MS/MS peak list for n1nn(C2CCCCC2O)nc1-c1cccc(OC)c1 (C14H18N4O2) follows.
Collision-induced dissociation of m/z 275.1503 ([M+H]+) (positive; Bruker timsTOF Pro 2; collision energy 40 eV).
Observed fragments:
+++ [30-100%] at m/z 108.0573 134.0604 149.0713.
++ [5-30%] at m/z 77.0393 79.0548 81.0705 91.0548 106.0531 119.0490 120.0574 177.0777.
Ion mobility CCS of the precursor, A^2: 167.3
